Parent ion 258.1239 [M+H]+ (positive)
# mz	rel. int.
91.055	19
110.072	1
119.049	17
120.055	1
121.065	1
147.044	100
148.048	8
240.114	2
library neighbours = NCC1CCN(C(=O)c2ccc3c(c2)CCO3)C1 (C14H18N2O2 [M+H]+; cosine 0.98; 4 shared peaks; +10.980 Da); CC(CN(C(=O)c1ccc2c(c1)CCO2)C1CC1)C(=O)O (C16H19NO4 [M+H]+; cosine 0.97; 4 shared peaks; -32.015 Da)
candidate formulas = C14H15N3O2 (+0.8 ppm), C8H17F2N3O4 (-8.1 ppm), C7H20N3O5P (+10.0 ppm); 17 CHNOPSFCl formulas within 10 ppm
formula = C14H15N3O2
precursor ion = C14H16N3O2+
smiles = Cc1n[nH]c(C)c1NC(=O)c1ccc2c(c1)CCO2
instrument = Bruker timsTOF Pro 2
collision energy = 40 eV
ccs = 169.5
